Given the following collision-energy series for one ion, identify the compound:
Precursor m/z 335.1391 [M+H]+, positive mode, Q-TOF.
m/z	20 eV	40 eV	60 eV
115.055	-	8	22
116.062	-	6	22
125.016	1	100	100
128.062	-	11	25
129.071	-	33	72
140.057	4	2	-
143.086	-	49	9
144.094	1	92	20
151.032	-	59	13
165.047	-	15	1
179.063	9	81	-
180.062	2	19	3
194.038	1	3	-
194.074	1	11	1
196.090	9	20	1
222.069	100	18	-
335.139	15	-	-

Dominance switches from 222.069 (C12H13ClNO+) to 125.016 (C7H6Cl+) across the collision energy range.
formula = C15H19ClN6O
smiles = C(NC(=O)N1CCC(c2cccc(Cl)c2)CC1)c1nnn(C)n1
